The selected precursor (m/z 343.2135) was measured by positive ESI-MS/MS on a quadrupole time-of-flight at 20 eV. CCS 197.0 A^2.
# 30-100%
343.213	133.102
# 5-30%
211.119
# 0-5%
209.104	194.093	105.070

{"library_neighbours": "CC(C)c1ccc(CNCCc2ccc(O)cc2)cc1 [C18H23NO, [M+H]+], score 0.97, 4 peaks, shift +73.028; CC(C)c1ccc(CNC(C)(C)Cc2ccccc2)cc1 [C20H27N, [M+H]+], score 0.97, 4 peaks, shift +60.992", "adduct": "[M+H]+", "formula": "C19H26N4O2", "name": "3-methyl-6-(4-{[4-(propan-2-yl)phenyl]methyl}piperazin-1-yl)-1,2,3,4-tetrahydropyrimidine-2,4-dione", "smiles": "CC(C)c1ccc(CN2CCN(c3cc(=O)n(C)c(=O)[nH]3)CC2)cc1"}
